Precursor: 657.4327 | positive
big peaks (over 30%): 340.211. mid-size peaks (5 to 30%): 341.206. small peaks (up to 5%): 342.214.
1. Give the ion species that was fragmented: [2M+Na]+
2. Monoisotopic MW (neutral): 317.2216
3. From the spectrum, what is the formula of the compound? C17H27N5O
4. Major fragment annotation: 340.211 C17H27N5NaO+
5. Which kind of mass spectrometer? Bruker timsTOF Pro 2
6. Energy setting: 20 eV
7. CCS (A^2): 274.7
